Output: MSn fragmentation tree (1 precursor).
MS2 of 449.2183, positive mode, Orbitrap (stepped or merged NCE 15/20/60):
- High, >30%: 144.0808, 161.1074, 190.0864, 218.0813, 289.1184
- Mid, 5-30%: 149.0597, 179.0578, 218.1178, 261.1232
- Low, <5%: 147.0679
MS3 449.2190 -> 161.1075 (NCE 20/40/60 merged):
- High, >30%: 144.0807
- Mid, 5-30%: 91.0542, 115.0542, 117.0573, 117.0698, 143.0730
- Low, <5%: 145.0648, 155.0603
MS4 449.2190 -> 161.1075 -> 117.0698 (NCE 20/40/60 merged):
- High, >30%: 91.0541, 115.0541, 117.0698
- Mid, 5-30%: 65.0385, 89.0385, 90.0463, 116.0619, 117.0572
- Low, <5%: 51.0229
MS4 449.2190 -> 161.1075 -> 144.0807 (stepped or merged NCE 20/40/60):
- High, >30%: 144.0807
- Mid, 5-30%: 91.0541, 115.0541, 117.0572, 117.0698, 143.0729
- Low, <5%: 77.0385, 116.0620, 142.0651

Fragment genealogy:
C25H29N4O4+ -(C15H16N2O4)-> C10H13N2+ -(CH4N2)-> C9H9+
C25H29N4O4+ -(C15H16N2O4)-> C10H13N2+ -(H3N)-> C10H10N+
{"adduct": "[M+H]+", "formula": "C25H28N4O4", "smiles": "COc1ccc(OC)c2c1cc(C(=O)NC(C)C(=O)NCCc1c[nH]c3ccccc13)n2C"}
